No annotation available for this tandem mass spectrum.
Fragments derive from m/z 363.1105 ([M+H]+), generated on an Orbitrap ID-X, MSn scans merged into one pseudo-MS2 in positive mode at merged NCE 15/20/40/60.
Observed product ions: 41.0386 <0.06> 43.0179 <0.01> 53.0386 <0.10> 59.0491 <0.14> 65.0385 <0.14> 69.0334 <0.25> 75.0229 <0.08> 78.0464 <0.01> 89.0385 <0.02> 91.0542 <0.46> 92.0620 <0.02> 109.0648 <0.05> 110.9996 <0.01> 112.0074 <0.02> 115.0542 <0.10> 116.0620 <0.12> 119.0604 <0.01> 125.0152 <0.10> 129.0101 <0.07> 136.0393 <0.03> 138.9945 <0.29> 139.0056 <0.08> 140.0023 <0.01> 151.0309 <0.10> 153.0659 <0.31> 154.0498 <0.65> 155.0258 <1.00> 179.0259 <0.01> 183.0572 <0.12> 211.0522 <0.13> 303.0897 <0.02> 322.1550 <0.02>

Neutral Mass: 362.1033
Precursor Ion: C18H20ClN2O4+
Fragments: 155.0258 C8H8ClO+, 153.0659 C7H9N2O2+, 69.0334 C4H5O+
Diagnostic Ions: 125.0152 = chlorobenzyl
Formula: C18H19ClN2O4
Rdbe: 10
Groups: ester; amide; methoxy; benzene ring; aryl chloride
Smiles: c1cc(C(CC)(NC(=O)c2cc(C3CC3)on2)C(=O)OC)ccc1Cl
